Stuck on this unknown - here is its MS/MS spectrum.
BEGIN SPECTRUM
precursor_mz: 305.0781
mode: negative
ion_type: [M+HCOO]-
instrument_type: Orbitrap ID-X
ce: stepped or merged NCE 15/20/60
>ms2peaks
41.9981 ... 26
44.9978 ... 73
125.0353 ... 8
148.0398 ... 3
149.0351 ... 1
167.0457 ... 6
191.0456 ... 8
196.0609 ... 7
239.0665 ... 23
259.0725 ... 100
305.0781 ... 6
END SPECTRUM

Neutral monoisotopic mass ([M+HCOO]-): 305.0781 - 44.9982 = 260.0799 Da
Mass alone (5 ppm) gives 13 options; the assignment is C10H13FN2O5, error -3.7 ppm, RDBE 5.
Main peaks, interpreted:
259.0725 C10H12FN2O5-, loss of formic acid from the adduct (CH2O2)
239.0665 C10H11N2O5-, loss of CH3FO2
196.0609 C9H10NO4-, loss of C2H4FNO3
191.0456 C9H7N2O3-, loss of C2H7FO4
167.0457 C7H7N2O3-, loss of C4H7FO4
125.0353 C5H5N2O2-, loss of C6H9FO5
41.9981 CNO-, loss of C10H14FNO6; cyanate
Fragments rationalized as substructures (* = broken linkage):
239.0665 *C1C(O)C(CO)OC1n1cc(C)c(=O)[nH]c1=O
125.0353 *n1cc(C)c(=O)[nH]c1=O
State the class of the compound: Pyrimidine nucleosides / Pyrimidine 2-deoxyribonucleosides
What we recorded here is Clevudine, with formula C10H13FN2O5 and SMILES C1(n2cc(C)c(=O)[nH]c2=O)OC(CO)C(O)C1F.
